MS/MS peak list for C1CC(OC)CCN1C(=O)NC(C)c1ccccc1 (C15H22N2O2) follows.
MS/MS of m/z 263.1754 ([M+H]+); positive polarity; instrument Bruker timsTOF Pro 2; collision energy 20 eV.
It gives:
	263.1760	153 C15H23N2O2+
	159.1138	183 C7H15N2O2+
	142.0870	580 C7H12NO2+
	127.0873	75 C6H11N2O+
	116.1078	999 C6H14NO+
	105.0706	328 C8H9+
	84.0816	506 C5H10N+
